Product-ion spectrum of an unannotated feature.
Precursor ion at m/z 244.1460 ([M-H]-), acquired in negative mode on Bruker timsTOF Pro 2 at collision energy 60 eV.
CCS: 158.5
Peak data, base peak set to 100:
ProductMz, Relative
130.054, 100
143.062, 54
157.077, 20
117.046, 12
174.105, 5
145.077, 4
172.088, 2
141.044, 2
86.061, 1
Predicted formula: C14H19N3O
What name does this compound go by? N-[3-(1H-1,3-benzodiazol-2-yl)propyl]butanamide
Enter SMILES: C(C)CC(=O)NCCCc1nc2ccccc2[nH]1
